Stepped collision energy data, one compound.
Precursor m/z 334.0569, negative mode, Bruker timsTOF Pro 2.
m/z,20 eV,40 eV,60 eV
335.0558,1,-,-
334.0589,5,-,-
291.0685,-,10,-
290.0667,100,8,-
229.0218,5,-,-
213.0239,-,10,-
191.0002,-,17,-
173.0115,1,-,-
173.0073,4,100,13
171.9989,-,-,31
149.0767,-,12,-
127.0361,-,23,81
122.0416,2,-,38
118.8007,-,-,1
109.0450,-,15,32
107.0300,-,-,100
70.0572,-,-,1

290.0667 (C12H14F2NO3S-) rules the low-energy spectrum, and 107.0300 (C7H4F-) rules the high-energy one.
Ionization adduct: [M-H]-. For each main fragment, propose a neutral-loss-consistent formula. 290.0667 C12H14F2NO3S-; 173.0073 C7H6FO2S-; 127.0361 C7H5F2-; 109.0450 C7H6F-; 107.0300 C7H4F-. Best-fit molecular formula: C13H15F2NO5S. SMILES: S(=O)(=O)(c1cc(C)c(F)cc1F)N1CCOCC1CC(=O)O. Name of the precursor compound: 2-[4-(2,4-difluoro-5-methylbenzenesulfonyl)morpholin-3-yl]acetic acid.
